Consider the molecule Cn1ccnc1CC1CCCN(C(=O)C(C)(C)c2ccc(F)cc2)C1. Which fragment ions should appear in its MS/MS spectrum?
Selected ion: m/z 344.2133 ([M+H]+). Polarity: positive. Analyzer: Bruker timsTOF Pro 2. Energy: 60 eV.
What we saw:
83.030,36
95.061,37
96.069,42 <C5H8N2+>
97.045,33 <C6H6F+>
109.045,1000 <C7H6F+>
121.077,103
135.093,68
137.077,334 <C9H10F+>
151.124,22
163.124,66
180.150,95
